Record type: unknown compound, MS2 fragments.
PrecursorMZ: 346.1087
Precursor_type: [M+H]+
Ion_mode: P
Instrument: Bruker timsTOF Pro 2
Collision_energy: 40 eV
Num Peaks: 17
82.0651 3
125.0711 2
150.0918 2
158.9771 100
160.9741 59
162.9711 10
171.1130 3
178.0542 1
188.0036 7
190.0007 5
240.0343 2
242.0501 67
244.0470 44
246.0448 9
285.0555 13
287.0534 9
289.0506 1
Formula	C15H21Cl2N3O2
Smiles	O=C(NCCO)NC1CCN(Cc2cc(Cl)cc(Cl)c2)CC1
